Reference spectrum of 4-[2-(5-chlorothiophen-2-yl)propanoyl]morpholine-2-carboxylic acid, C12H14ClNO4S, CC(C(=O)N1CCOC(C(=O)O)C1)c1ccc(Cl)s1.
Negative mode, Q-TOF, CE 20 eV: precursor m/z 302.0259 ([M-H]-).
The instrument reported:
# 30-100%
130.0507
# 5-30%
178.0329; 266.0481; 302.0249
# 0-5%
222.0591
